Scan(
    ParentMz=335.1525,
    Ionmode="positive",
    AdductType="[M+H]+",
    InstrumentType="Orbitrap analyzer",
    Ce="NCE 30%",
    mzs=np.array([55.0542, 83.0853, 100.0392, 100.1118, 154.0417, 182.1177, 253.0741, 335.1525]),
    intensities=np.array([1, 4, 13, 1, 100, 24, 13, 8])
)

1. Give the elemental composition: C18H23ClN2O2
2. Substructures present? amide; lactam; benzene ring; aryl chloride
3. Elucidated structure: Cc1ccc(N2CC(C(=O)NC3CCCCC3)CC2=O)cc1Cl
